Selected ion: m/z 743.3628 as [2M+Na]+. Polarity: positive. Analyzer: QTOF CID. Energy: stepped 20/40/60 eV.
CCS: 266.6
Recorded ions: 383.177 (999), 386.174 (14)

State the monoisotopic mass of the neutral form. 360.1871
Formula: C20H28N2O2S
